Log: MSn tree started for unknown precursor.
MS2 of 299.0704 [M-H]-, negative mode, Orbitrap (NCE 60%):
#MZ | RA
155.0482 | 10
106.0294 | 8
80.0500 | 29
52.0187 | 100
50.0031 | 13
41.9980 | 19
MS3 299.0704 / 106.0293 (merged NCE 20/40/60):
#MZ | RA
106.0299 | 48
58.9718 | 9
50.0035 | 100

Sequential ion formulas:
C15H12ClN4O-, minus C9H8ClN3 gives C6H4NO-
- Empirical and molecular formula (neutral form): C15H13ClN4O
- Give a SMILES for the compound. N#CC1(CC(=O)Nc2ccn(-c3ccccc3Cl)n2)CC1
